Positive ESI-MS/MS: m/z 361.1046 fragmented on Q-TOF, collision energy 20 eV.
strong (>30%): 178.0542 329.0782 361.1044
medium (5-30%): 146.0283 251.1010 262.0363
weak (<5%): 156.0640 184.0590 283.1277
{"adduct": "[M+H]+", "neutral_mass": "360.0967", "precursor_ion": "C12H20F3N2O5S+", "fragments": "329.0782 C11H16F3N2O4S+, 251.1010 C10H14F3N2O2+, 178.0542 C6H12NO3S+", "neutral_losses": "CH4O (methanol) to 329.0782", "formula": "C12H19F3N2O5S", "rdbe": "3", "groups": "amide; alcohol; methoxy; sulfonamide; pyrrolidine; trifluoromethyl", "smiles": "C1(C(=O)N2CCC(O)(C(F)(F)F)C2)CC(OC)CN1S(C)(=O)=O"}
